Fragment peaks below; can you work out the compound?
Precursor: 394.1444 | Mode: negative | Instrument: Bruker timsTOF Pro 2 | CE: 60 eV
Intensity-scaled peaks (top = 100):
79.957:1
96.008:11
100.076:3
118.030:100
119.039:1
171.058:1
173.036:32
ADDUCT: [M-H]-
NEUTRAL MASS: 395.1515
PRECURSOR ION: C18H24N3O5S-
FORMULA: C18H25N3O5S
RDBE: 8
GROUPS: amide, sulfone, methoxy, benzene ring
SMILES: O=S(=O)(CC(=O)N(C(C)C)C(C)C)Cc1nc(-c2cccc(OC)c2)no1
